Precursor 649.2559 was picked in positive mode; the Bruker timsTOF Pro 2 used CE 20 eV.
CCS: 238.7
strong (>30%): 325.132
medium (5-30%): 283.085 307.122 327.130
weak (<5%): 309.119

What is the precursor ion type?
[2M+H]+
What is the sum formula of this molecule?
C16H21ClN2O3
